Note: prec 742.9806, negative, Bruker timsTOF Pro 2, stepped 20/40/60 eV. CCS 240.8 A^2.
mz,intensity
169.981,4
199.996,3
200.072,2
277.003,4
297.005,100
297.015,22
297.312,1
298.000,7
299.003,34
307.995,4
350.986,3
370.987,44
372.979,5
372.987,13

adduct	[2M-H]-
neutral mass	371.9947
precursor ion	C30H15Cl2F6N4O4S2-
formula	C15H8ClF3N2O2S
rdbe	11
groups	amide, thioether, benzene ring, aryl fluoride, aryl chloride
smiles	O=C(CSc1nc2cc(Cl)ccc2o1)Nc1ccc(F)c(F)c1F
